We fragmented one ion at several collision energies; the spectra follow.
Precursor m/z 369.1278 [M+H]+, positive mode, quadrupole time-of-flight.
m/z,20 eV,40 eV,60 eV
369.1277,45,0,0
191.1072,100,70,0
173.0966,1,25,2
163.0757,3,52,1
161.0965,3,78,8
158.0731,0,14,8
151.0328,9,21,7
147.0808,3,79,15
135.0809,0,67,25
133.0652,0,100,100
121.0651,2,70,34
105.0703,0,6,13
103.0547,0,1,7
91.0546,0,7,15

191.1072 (C12H15O2+) rules the low-energy spectrum, and 133.0652 (C9H9O+) rules the high-energy one.
Assigned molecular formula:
C20H20N2O3S
Compound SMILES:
c1cc(OC)ccc1C1(C(=O)Nc2nc3ccccc3s2)CCOCC1
Q: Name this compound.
N-(1,3-benzothiazol-2-yl)-4-(4-methoxyphenyl)oxane-4-carboxamide
